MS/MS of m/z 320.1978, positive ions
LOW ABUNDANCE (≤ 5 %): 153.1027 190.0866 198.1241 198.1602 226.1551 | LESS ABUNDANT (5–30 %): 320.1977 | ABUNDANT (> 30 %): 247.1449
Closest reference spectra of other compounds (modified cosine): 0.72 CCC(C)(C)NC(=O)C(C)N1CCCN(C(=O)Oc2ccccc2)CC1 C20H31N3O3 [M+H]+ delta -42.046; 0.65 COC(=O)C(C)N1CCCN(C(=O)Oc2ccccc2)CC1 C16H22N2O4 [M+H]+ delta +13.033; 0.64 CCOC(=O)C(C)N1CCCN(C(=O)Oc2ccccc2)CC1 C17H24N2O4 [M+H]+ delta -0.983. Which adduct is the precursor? [M+H]+. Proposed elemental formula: C17H25N3O3. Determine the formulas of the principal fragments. 247.1449 C14H19N2O2+, 226.1551 C11H20N3O2+, 198.1602 C10H20N3O+, 153.1027 C8H13N2O+. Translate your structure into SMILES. CC(C(=O)N(C)C)N1CCCN(C(=O)Oc2ccccc2)CC1. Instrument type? Bruker timsTOF Pro 2. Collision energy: 20 eV. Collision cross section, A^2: 177.7.
